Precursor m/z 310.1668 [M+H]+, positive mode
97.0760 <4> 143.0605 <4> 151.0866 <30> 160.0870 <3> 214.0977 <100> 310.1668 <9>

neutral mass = 309.1590
candidate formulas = C14H28FNOS2 (-0.4 ppm), C9H21ClFN9 (+0.9 ppm), C17H19N5O (+1.8 ppm), C9H20F5N5O (+2.3 ppm), C9H23N7O3S (+3.9 ppm); 11 CHNOPSFCl formulas within 5 ppm
formula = C17H19N5O
groups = amide; benzene ring; indole; pyrazole
smiles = c1(C)cc(C)n(CCC(=O)NN=Cc2c[nH]c3ccccc23)n1
instrument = Orbitrap ID-X
collision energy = NCE 20
